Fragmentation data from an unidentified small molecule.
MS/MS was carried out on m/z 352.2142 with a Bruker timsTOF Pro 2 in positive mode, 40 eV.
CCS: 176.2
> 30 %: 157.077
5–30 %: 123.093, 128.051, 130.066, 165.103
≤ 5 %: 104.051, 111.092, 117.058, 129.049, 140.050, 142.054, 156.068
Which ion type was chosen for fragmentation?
[M+H]+
Proposed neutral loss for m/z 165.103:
C11H13N3
Elemental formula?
C20H25N5O
Rings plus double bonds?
11
Groups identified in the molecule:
amide; benzene ring; pyrazole
Please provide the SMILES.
n1cc(CN(C)C(=O)CCc2c(C)nn(C)c2C)cn1-c1ccccc1
